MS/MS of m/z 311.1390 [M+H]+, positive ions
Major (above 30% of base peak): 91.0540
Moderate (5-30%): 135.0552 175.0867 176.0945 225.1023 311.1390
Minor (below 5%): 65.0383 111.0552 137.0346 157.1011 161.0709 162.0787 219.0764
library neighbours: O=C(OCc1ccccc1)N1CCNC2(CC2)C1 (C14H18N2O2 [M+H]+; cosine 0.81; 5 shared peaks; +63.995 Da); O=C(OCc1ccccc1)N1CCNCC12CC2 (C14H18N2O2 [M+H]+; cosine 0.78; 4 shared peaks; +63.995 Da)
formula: C18H18N2O3
precursor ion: C18H19N2O3+
fragments: 225.1023 C14H13N2O+; 176.0945 C10H12N2O+; 175.0867 C10H11N2O+; 161.0709 C9H9N2O+; 91.0540 C7H7+
smiles: Cc1nc2c(OCc3ccccc3)cccn2c(=O)c1CCO
instrument: Orbitrap ID-X
collision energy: stepped or merged NCE 20/30/60
